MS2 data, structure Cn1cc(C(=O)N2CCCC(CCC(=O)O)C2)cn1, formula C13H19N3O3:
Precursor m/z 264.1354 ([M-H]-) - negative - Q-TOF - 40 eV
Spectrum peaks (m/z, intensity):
{193.135, 999}, {149.071, 716}, {191.119, 350}, {123.056, 290}, {204.115, 276}, {81.045, 272}, {177.104, 92}, {111.057, 90}, {156.101, 56}, {82.030, 43}, {65.998, 39}, {163.088, 39}
Ion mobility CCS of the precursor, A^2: 224.5
